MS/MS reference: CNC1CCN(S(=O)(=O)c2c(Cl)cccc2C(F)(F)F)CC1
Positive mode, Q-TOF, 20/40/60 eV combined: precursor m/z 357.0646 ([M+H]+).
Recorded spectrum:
m/z       abundance ion
82.066    45        C5H8N+
83.073    38        C5H9N+
169.009   97
175.984   160
178.988   468       C7H3ClF3+
199.957   38        C7H3ClNO2S+
242.950   287       C7H3ClF3O2S+
251.970   296       C8H5ClF2NO2S+
271.976   81        C8H6ClF3NO2S+
306.017   167       C12H11ClF2NO2S+
326.023   202       C12H12ClF3NO2S+
357.065   1000      C13H17ClF3N2O2S+
